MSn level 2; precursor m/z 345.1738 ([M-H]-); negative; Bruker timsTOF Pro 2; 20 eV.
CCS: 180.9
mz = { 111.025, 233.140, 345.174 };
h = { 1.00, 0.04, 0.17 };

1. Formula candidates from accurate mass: C18H23FN4O2 (+1.7 ppm), C18H32ClO2P (-5.1 ppm), C13H21F3N8 (-8.8 ppm); 46 CHNOPSFCl formulas within 10 ppm
2. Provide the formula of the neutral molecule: C18H23FN4O2
3. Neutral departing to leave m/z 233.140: C6H5FO
4. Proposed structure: O=C(CN1CCCC(c2ccn[nH]2)C1)NCCOc1ccc(F)cc1
